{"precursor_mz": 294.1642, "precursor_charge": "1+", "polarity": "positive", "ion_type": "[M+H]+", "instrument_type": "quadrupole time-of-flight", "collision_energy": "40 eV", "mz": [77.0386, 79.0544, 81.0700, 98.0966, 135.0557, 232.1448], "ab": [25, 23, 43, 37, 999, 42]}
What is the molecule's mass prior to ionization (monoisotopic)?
293.1562
Calculated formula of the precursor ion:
C15H24N3OS+
Can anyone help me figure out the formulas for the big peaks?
232.1448 C13H18N3O+, 135.0557 C7H7N2O+, 98.0966 C6H12N+, 81.0700 C6H9+
Which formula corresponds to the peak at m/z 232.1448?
C13H18N3O+
Single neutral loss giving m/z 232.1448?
C2H6S
Neutral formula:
C15H23N3OS
IHD?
6
Detected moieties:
amide; thioether; pyrazole
Structure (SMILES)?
CCSC1CCCCN(C(=O)c2n[nH]c3c2CCC3)C1
State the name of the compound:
1-{1H,4H,5H,6H-cyclopenta[c]pyrazole-3-carbonyl}-3-(ethylsulfanyl)azepane
